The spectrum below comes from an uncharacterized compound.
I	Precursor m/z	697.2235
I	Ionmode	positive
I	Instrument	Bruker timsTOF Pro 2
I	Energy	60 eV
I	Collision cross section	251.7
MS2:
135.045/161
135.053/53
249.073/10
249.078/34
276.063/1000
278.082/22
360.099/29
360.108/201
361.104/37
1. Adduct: [2M+Na]+
2. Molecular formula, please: C17H15N5O3
3. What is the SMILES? O=C(Cn1cnnn1)N(Cc1ccc2c(c1)OCO2)c1ccccc1
